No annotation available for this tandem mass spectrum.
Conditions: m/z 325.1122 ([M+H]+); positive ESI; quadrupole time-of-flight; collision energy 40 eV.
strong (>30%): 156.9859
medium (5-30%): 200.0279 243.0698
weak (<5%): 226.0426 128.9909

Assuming [M+H]+, subtracting the adduct gives 325.1122 - 1.0073 = 324.1049 Da for the neutral.
formula_candidates=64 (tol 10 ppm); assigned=C16H18ClFN2O2; error=+2.6 ppm; rdbe=8
Assigned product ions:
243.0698 C11H13ClFN2O+, loss of C5H6O
200.0279 C9H8ClFNO+, loss of C7H11NO
156.9859 C7H3ClFO+, loss of C9H16N2O
Note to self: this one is c1cc(Cl)cc(F)c1C(=O)N1CCN(C(=O)C2CCC2)CC1, C16H18ClFN2O2.
